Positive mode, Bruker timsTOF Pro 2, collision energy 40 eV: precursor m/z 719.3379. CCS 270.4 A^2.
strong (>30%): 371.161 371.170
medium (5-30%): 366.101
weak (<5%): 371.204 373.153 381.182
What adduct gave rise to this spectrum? [2M+Na]+
From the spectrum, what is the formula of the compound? C16H24N6OS
Looking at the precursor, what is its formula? C32H48N12NaO2S2+
Rings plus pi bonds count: 8
